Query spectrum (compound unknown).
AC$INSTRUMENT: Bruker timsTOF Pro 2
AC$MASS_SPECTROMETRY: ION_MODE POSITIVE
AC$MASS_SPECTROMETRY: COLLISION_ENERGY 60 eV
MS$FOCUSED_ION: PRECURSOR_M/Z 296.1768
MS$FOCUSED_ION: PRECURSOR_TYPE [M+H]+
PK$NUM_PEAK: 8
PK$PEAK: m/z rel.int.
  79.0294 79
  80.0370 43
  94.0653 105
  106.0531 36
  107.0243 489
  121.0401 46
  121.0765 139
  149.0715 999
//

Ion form [M+H]+; neutral M computed as 296.1768 - 1.0073 = 295.1695.
14 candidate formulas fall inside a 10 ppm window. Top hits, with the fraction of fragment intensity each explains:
C15H22FN3O2 -0.3 ppm, 100%
C18H21N3O +3.6 ppm, 100%
C15H25N3OS -7.8 ppm, 100%
Coverage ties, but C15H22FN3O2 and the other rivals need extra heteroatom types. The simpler C18H21N3O is right (+3.6 ppm; RDBE 10).
Top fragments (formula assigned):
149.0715 C8H9N2O+, loss of C10H13N
121.0765 C7H9N2+, loss of C11H13NO
121.0401 C6H5N2O+, loss of C12H17N
107.0243 C5H3N2O+, loss of C13H19N
106.0531 C6H6N2+, loss of C12H16NO
80.0370 C4H4N2+, loss of C14H18NO
79.0294 C4H3N2+, loss of C14H19NO
The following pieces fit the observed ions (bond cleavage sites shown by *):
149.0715 *C(=O)c1cn2c(n1)CCCC2
121.0765 *c1cn2c(n1)CCCC2
Formula C18H21N3O - structure O=C(c1cn2c(n1)CCCC2)N1CC(Cc2ccccc2)C1.
